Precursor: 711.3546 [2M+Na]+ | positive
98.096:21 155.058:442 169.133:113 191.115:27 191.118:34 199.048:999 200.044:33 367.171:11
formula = C18H24N4O3
fragments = 199.048 C9H8N2NaO2+; 169.133 C9H17N2O+; 155.058 C8H8N2Na+
smiles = CCNC(=O)NC1CCC(OC(=O)c2cn3ccc(C)cc3n2)CC1
instrument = Bruker timsTOF Pro 2
collision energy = 60 eV
ccs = 273.1
